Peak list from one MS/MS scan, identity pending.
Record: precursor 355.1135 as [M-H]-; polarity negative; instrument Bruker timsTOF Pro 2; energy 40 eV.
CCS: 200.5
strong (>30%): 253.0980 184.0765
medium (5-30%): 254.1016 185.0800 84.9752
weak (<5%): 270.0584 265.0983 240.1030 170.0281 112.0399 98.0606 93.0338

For [M-H]- the neutral molecule weighs 355.1135 + 1.0073 = 356.1208.
Accurate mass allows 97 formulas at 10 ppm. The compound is C19H20N2O3S (+3.7 ppm, 11 rings plus double bonds).
Working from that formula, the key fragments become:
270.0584 C15H12NO2S-, loss of C4H7NO
253.0980 C15H13N2O2-, loss of C4H6OS
240.1030 C15H14NO2-, loss of C4H5NOS
184.0765 C12H10NO-, loss of C7H9NO2S
98.0606 C5H8NO-, loss of C14H11NO2S
93.0338 C6H5O-, loss of C13H14N2O2S
84.9752 C3HOS-, loss of C16H18N2O2
Substructure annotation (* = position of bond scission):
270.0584 *SCC(*)C(=O)Nc1cccc(Oc2ccccc2)c1
240.1030 *CC(*)C(=O)Nc1cccc(Oc2ccccc2)c1
184.0765 *Nc1cccc(Oc2ccccc2)c1
93.0338 *Oc1ccccc1
It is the C19H20N2O3S compound drawn as CCC(=O)N1CSCC1C(=O)Nc1cccc(Oc2ccccc2)c1.
